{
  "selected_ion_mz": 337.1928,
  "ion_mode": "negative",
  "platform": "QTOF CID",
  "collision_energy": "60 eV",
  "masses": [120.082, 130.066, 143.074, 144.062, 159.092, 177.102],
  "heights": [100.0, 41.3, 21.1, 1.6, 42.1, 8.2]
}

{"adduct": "[M-H]-", "neutral_mass": "338.1994", "formula": "C21H26N2O2", "precursor_ion": "C21H25N2O2-", "fragments": "177.102 C10H13N2O-, 159.092 C10H11N2-, 143.074 C10H9N-, 130.066 C9H8N-, 120.082 C8H10N-", "groups": "amide; benzene ring", "smiles": "Cc1cccc(C)c1NC(=O)CNC(=O)C(CCC)c1ccccc1"}
